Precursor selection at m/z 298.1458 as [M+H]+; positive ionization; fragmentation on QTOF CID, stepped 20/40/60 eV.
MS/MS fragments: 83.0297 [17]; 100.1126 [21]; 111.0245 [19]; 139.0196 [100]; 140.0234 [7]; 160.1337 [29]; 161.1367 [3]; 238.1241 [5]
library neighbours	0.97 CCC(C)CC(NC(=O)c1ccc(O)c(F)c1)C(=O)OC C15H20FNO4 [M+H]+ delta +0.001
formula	C15H20FNO4
rdbe	6
groups	ester; amide; phenol; methoxy; benzene ring; aryl fluoride
smiles	Fc1cc(C(=O)N(C)C(CC(C)C)C(=O)OC)ccc1O
